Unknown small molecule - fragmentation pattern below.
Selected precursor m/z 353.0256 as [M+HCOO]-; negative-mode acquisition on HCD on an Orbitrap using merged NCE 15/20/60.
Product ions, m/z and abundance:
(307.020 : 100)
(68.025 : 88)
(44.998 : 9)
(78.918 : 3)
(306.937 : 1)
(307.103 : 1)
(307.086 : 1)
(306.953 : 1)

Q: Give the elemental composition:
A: C12H13BrN4O
Q: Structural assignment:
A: n1cncn1C(C)CNC(=O)c1cccc(Br)c1
